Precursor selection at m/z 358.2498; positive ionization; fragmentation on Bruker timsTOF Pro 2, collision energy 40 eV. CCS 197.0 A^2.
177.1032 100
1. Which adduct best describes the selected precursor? [M+H]+
2. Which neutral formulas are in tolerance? C19H36NO3P (-2.1 ppm), C21H31N3O2 (+2.5 ppm), C16H32ClN7 (+4.9 ppm), C18H32F5N (-8.3 ppm); 21 CHNOPSFCl formulas within 10 ppm
3. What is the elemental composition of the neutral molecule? C21H31N3O2
4. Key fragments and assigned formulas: 177.1032 C10H13N2O+
5. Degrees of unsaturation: 8
6. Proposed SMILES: O=C(c1cc(C2CCCCC2)n[nH]1)N1CC2(CCC2)C1C1CCOCC1
